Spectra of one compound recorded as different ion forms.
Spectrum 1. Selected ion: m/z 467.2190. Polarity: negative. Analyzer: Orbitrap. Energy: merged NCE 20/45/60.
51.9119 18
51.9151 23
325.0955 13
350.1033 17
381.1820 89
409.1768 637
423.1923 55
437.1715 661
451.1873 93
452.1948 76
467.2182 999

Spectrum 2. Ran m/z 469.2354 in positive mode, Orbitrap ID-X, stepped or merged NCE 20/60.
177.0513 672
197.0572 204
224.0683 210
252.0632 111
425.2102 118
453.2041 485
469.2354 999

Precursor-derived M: 468.2263 from 467.2190 as [M-H]-, 468.2281 from 469.2354 as [M+H]+.
1. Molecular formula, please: C27H28N6O2
2. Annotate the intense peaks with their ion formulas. from the [M-H]- precursor, 452.1948 C26H24N6O2-, 451.1873 C26H23N6O2-, 437.1715 C25H21N6O2-, 409.1768 C24H21N6O-, 381.1820 C23H21N6-
3. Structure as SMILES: c1(OC)ccc(-c2nc3ccc(-c4nc5ccc(N6CCN(C)CC6)cc5[nH]4)cc3[nH]2)cc1OC
